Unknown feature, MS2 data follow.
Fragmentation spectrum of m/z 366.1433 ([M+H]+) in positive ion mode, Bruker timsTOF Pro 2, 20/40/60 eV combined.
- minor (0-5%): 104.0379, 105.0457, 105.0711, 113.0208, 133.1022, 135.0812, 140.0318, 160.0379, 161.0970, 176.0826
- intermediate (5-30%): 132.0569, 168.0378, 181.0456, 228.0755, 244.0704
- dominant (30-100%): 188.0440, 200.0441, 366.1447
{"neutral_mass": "365.1351", "formula": "C18H18F3N3O2", "groups": "alcohol, benzene ring, pyridine, pyrazole, trifluoromethyl", "smiles": "FC(F)(F)c1nn(CC(O)COc2cc(C)cc(C)c2)c2ccncc12"}
